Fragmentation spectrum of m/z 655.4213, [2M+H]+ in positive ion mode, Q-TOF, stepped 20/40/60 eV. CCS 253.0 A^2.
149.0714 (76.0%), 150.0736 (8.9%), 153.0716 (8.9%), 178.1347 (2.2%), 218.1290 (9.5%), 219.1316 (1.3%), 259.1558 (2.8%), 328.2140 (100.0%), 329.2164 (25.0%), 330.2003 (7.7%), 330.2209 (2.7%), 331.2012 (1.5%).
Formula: C18H25N5O
Smiles: Cc1nn(C)c(C)c1C1CCCN1C(=O)c1ccc(N(C)C)nc1
